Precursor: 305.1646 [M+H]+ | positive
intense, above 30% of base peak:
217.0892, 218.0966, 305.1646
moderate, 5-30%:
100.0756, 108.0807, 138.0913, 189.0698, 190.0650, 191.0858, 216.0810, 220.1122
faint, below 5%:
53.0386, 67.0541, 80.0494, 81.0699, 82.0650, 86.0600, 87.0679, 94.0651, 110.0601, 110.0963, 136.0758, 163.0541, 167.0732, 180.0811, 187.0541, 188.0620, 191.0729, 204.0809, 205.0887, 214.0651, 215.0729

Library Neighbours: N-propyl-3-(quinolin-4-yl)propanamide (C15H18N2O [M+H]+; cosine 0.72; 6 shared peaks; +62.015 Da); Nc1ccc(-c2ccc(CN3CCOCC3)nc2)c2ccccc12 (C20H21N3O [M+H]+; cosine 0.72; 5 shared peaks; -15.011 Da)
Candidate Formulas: C20H20N2O (-0.8 ppm), C15H20F4N2 (+3.5 ppm), C8H23F2N6O2P (-4.9 ppm), C9H22F2N4O5 (+4.9 ppm); 12 CHNOPSFCl formulas within 5 ppm
Formula: C20H20N2O
Fragments: 218.0966 C16H12N+; 217.0892 C16H11N+; 216.0810 C16H10N+
Diagnostic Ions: 100.0756 = methylene-morpholinium
Smiles: C(#CCn1c2ccccc2c2ccccc21)CN1CCOCC1
Instrument: Orbitrap ID-X, MSn scans merged into one pseudo-MS2
Collision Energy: stepped or merged NCE 20/30/40/60
